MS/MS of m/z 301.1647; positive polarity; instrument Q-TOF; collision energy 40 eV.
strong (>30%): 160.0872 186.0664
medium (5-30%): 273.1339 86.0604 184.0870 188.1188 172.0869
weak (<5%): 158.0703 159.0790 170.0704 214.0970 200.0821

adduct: [M+H]+
formula: C16H20N4O2
smiles: n1c(C2CCC2)[nH]c2ccc(NC(=O)C3CNCCO3)cc12
